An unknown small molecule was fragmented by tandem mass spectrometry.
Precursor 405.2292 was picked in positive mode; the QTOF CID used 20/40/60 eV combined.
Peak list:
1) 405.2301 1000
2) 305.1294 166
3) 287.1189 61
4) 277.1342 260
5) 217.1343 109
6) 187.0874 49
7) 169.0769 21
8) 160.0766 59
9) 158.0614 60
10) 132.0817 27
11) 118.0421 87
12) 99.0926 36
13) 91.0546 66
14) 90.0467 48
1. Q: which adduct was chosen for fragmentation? [M+H]+
2. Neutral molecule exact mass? 404.2212
3. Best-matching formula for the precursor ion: C24H29N4O2+
4. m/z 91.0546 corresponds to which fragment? C7H7+
5. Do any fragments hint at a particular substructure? 91.0546 = benzyl/tropylium
6. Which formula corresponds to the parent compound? C24H28N4O2
7. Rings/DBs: 13
8. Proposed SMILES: CN1CCN(Cc2ccc(C(=O)N3CCC4(C3)C(=O)Nc3ccccc34)cc2)CC1
